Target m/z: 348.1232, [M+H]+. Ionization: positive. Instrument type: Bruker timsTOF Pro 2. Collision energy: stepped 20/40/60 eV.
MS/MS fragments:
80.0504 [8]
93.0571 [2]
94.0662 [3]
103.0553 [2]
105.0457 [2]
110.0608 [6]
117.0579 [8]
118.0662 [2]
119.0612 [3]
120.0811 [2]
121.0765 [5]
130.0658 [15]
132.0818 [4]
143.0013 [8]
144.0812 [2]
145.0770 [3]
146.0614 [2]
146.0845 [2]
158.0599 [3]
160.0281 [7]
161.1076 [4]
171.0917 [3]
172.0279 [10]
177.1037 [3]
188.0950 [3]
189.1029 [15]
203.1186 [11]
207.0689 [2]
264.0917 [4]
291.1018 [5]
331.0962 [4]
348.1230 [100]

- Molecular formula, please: C16H18ClN5O2
- Identify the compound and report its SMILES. COc1ncc(Cl)c(NCC2CC(=O)N(C)C2c2ccncc2)n1
- Any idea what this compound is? (4S,5R)-4-{[(5-chloro-2-methoxypyrimidin-4-yl)amino]methyl}-1-methyl-5-(pyridin-4-yl)pyrrolidin-2-one
